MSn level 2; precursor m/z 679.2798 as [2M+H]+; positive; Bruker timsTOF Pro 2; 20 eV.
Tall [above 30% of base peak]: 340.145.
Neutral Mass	339.1365
Formula	C14H21N5O3S
